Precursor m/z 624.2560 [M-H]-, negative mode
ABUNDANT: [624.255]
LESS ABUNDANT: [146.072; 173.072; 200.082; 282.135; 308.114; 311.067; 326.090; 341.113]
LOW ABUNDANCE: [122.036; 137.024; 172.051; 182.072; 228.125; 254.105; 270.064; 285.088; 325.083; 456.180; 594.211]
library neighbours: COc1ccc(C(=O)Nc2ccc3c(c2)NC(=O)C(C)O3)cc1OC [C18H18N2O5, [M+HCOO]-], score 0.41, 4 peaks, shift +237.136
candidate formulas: C30H42Cl2F5N3O (+1.2 ppm), C33H35N7O6 (-2.6 ppm), C20H42F3N9O6S2 (-3.0 ppm), C20H42ClF6N7O4S (+3.4 ppm), C26H41F2N3O12 (-4.1 ppm); 294 CHNOPSFCl formulas within 5 ppm
formula: C33H35N7O6
fragments: 341.113 C18H17N2O5-; 325.083 C17H13N2O5-; 173.072 C10H9N2O-
smiles: C=CC(=O)Nc1cc(Nc2ncc(C(=O)Nc3cc(NC(=O)c4cc(OC)c(OC)c(OC)c4)ccc3C)c(NC)n2)ccc1C
name: CHMFL-BMX-078
instrument: Orbitrap ID-X
collision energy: NCE 20/45/60 merged
